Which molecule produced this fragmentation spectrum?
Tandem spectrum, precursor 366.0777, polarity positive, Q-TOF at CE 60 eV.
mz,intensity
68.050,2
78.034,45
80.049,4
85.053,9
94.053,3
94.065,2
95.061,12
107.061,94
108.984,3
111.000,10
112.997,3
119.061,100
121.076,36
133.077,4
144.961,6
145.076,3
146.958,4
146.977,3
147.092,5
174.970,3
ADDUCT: [M+H]+
NEUTRAL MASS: 365.0698
FORMULA: C17H17Cl2N3O2
RDBE: 10
GROUPS: amide; benzene ring; pyridine; piperazine; aryl chloride
SMILES: O=C(COc1ccc(Cl)cc1Cl)N1CCN(c2ccccn2)CC1
